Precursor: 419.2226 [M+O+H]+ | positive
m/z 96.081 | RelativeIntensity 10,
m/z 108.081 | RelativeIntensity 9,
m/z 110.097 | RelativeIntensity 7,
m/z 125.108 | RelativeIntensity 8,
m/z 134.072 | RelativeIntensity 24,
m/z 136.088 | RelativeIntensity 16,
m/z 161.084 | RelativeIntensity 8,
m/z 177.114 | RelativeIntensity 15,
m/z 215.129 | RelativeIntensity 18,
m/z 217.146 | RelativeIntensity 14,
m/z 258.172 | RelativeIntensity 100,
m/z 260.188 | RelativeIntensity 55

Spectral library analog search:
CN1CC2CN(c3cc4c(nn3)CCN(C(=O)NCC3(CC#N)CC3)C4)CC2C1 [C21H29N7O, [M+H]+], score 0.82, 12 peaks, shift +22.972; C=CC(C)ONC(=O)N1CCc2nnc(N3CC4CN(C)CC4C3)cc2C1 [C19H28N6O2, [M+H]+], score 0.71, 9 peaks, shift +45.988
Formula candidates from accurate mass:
C20H30N6OS (+0.6 ppm), C17H28F6N4 (-3.5 ppm), C22H28F2N4O (-6.7 ppm), C19H37ClF2O2S (+8.3 ppm); 77 CHNOPSFCl formulas within 10 ppm
Neutral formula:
C20H30N6OS
Note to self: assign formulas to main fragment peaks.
260.188 C14H22N5+, 258.172 C14H20N5+, 215.129 C12H15N4+, 136.088 C7H10N3+, 134.072 C7H8N3+
Suggested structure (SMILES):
CN1CC2CN(c3cc4c(nn3)CCN(C(=O)NCC3CCCS3)C4)CC2C1
Which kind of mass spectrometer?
Bruker timsTOF Pro 2
Which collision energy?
60 eV
CCS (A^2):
191.4
